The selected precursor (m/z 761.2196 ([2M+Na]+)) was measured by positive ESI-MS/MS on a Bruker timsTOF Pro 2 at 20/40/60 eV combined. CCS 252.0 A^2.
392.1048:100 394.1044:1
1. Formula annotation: C19H19N3O3S
